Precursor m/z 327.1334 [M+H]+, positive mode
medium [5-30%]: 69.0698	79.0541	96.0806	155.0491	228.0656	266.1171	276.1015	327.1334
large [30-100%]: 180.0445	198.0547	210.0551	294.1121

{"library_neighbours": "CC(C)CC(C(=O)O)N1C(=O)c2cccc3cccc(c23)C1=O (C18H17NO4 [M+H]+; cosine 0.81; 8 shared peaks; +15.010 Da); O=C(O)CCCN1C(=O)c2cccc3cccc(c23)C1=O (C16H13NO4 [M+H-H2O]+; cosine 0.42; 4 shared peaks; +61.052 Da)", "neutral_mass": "326.1267", "candidate_formulas": "C18H18N2O4 (-1.6 ppm), C12H27N2O2PS2 (+3.0 ppm), C11H15FN8O3 (+3.1 ppm), C12H24Cl2N4O2 (-4.6 ppm); 27 CHNOPSFCl formulas within 5 ppm", "formula": "C18H18N2O4", "class": "Isoquinolines and derivatives / Isoquinolones and derivatives", "smiles": "O=C(CCCCCN1C(=O)c2cccc3cccc(c23)C1=O)NO", "name": "scriptaid", "instrument": "Orbitrap ID-X", "collision_energy": "merged NCE 15/20/60"}
